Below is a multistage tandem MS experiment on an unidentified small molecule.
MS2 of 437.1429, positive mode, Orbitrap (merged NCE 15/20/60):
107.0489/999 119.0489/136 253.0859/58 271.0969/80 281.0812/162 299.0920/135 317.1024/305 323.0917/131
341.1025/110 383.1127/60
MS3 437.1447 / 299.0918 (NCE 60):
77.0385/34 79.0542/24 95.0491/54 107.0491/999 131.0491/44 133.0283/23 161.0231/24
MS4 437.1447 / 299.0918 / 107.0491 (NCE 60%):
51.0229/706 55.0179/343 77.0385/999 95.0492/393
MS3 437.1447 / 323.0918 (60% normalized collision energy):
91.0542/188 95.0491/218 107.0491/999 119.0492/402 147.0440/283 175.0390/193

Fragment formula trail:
C21H25O10+, minus C4H10O5 gives C17H15O5+, minus C10H8O4 gives C7H7O+
C21H25O10+, minus C2H10O5 gives C19H15O5+
1. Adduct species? [M+H]+
2. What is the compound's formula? C21H24O10
3. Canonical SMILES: O=C(c1ccc(O)c(C2OC(CO)C(O)C(O)C2O)c1O)C(O)Cc1ccc(O)cc1
4. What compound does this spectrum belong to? Coatlin A
